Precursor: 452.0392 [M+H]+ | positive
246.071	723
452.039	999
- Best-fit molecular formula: C18H12ClF2N5O3S
- From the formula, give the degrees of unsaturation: 14
- Top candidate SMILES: COc1ncc(Cl)cc1S(=O)(=O)Nc1ccc(F)c(C#Cc2cnc(N)nc2)c1F
- Name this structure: GCN2iB
- Instrument: Orbitrap ID-X
- Which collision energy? 20% (normalized)
